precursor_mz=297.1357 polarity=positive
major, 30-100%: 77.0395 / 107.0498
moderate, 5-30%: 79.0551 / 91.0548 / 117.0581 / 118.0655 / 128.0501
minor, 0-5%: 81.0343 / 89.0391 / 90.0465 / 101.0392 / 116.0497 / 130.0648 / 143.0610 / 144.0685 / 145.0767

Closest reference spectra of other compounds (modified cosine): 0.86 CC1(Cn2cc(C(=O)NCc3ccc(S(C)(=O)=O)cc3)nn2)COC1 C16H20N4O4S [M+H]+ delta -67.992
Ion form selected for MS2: [M+H]+
Formulas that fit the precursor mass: C16H16N4O2 (+3.7 ppm), C12H21FO7 (+4.4 ppm), C11H17ClN8 (+6.6 ppm), C13H17F5N2 (-9.3 ppm), C21H16N2 (-9.9 ppm); 30 CHNOPSFCl formulas within 10 ppm
Predicted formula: C16H16N4O2
Name: 4-[({4-[4-(hydroxymethyl)-1H-1,2,3-triazol-1-yl]phenyl}amino)methyl]phenol
Canonical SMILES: OCc1cn(-c2ccc(NCc3ccc(O)cc3)cc2)nn1
Instrument: Bruker timsTOF Pro 2
CE: 60 eV
